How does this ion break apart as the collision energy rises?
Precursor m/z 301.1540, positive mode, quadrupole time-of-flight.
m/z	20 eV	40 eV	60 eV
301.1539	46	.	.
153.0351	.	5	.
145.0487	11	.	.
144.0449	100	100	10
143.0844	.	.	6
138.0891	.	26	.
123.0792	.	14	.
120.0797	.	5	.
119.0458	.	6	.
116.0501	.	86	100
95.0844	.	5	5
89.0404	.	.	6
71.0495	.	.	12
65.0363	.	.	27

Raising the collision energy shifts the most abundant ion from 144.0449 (C9H6NO+) to 116.0501 (C8H6N+).
adduct	[M+H]+
fragments	144.0449 C9H6NO+; 123.0792 C8H11O+; 116.0501 C8H6N+; 71.0495 C4H7O+
formula	C17H20N2O3
smiles	O=C(c1cccc2[nH]ccc12)N1CCCC(CCC(=O)O)C1
